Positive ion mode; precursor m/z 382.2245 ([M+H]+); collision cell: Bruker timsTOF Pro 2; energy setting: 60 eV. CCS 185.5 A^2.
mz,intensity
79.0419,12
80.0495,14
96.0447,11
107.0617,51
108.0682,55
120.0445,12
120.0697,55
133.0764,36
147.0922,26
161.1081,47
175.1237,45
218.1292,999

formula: C21H27N5O2
smiles: O=C(NCC1CCN(c2ccncc2)CC1)N1CCC(Oc2cccnc2)C1
